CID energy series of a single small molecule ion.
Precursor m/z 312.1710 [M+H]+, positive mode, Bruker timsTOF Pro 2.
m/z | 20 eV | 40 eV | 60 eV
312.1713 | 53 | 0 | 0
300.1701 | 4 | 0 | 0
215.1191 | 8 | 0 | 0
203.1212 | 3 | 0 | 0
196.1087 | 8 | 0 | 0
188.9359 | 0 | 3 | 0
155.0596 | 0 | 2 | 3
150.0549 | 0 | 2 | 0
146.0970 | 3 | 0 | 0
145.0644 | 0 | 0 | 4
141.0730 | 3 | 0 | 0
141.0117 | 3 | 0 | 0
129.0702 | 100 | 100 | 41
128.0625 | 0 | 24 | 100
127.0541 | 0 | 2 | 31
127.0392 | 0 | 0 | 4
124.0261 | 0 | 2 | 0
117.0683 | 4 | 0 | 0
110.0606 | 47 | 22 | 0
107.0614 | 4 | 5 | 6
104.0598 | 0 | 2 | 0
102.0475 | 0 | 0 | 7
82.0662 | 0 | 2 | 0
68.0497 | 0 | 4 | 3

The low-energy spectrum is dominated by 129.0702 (C10H9+), the high-energy spectrum by 128.0625 (C10H8+).
Top-ranked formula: C18H21N3O2
SMILES: Cc1noc(C)c1CN(C)C(=O)NC1C2Cc3ccccc3C21
